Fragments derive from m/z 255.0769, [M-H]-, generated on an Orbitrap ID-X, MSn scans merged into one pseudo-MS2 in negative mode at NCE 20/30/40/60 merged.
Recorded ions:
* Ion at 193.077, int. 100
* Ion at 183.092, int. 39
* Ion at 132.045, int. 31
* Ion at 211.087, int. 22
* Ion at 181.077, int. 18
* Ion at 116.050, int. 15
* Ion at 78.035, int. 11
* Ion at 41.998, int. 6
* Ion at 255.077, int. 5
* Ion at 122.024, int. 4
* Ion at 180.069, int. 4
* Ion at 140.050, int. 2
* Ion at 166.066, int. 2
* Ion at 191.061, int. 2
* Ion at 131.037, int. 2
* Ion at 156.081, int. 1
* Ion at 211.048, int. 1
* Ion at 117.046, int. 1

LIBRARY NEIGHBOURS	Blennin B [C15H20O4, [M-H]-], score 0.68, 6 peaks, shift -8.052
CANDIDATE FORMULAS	C11H16ClF3O (0.0 ppm), C10H16F3O2P (+0.7 ppm), C9H13ClN6O (+0.9 ppm), C14H12N2O3 (-2.4 ppm), C9H21ClN2S2 (+2.8 ppm); 11 CHNOPSFCl formulas within 5 ppm
FORMULA	C14H12N2O3
SMILES	Cc1cccc(C(=O)O)c1NC(=O)c1ccncc1
